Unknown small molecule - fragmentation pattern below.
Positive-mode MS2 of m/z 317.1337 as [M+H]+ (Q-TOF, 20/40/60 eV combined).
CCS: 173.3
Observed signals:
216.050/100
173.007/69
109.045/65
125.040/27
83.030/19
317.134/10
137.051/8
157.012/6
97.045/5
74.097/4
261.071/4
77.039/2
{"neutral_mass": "316.1257", "precursor_ion": "C14H22FN2O3S+", "fragments": "216.050 C9H11FNO2S+; 173.007 C7H6FO2S+; 109.045 C7H6F+", "diagnostic_ions": "109.045 = fluorobenzyl", "formula": "C14H21FN2O3S", "rdbe": "5", "groups": "amide, sulfonamide, benzene ring, aryl fluoride", "smiles": "CCC(C)NC(=O)C(C)NS(=O)(=O)c1ccc(C)cc1F", "name": "N-(butan-2-yl)-2-(2-fluoro-4-methylbenzenesulfonamido)propanamide"}
